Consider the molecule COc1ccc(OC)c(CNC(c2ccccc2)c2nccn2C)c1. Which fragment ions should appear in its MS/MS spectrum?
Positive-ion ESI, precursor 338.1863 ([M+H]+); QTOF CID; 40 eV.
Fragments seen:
BIG PEAKS (above 30% of base peak): 171.092 [C11H11N2+]
MID-SIZE PEAKS (5-30%): 121.065 [C8H9O+]; 130.066 [C9H8N+]; 151.076 [C9H11O2+]
SMALL PEAKS (below 5%): 170.084 [C11H10N2+]
Ion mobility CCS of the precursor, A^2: 179.4
